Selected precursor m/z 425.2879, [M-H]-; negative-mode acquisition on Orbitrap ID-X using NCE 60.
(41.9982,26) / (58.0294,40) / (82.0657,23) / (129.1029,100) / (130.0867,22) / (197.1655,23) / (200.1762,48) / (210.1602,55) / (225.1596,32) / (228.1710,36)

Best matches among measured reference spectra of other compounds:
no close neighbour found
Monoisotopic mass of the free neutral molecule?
426.2955
Formula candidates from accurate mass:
C20H38N6O4 (-0.7 ppm), C17H39FN6O5 (-3.3 ppm), C20H41ClF2N4O (+3.5 ppm), C18H43N4O5P (-4.5 ppm); 21 CHNOPSFCl formulas within 5 ppm
Provide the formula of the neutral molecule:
C20H38N6O4
What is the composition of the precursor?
C20H37N6O4-
Assign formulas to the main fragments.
228.1710 C11H22N3O2-, 210.1602 C11H20N3O-, 200.1762 C10H22N3O-, 129.1029 C6H13N2O-, 58.0294 C2H4NO-
Biosynthetic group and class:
Amino acids and Peptides; Small peptides; Tripeptides
Any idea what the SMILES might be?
CC(=O)NC(CC(C)C)C(=O)NC(CC(C)C)C(=O)NC(C=O)CCCN=C(N)N
What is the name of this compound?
Leupeptin
Most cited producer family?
Streptomycetaceae
